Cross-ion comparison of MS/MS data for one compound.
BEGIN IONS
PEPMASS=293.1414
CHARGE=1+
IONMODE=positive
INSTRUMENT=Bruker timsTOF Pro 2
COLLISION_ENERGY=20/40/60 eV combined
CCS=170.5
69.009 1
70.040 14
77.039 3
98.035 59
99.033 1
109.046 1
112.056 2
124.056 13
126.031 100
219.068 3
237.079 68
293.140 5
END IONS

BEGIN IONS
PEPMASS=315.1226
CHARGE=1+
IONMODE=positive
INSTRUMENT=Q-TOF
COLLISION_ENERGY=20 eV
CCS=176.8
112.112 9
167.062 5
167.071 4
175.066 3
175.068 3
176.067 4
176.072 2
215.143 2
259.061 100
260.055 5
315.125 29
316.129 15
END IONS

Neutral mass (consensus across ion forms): 292.1341 from 293.1414 as [M+H]+; 292.1334 from 315.1226 as [M+Na]+
Question: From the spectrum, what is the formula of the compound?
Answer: C14H17FN4O2
Question: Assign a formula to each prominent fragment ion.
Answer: from the [M+H]+ precursor, 237.079 C10H10FN4O2+; 219.068 C10H8FN4O+; 126.031 C4H4N3O2+; 124.056 C7H7FN+; 70.040 C2H4N3+
Question: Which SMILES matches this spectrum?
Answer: CC(C)(C)n1ncn(CC(=O)Nc2ccccc2F)c1=O
